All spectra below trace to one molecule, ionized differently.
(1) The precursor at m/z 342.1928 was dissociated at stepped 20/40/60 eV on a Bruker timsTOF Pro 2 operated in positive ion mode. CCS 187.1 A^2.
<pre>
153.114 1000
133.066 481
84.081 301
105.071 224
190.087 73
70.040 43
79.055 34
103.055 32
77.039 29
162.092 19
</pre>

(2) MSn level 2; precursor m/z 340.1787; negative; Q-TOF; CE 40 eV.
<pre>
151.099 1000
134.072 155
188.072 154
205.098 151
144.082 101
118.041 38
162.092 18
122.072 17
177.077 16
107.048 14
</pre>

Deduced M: 341.1855 from 342.1928 as [M+H]+, 341.1860 from 340.1787 as [M-H]-.
{"formula": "C18H23N5O2", "fragments": "from the [M+H]+ precursor, 190.087 C11H12NO2+; 153.114 C7H13N4+; 133.066 C9H9O+; 105.071 C8H9+; 84.081 C5H10N+", "smiles": "Cc1cc(C)cc(C(=O)NCC(=O)N2CCCCC2c2nc[nH]n2)c1"}
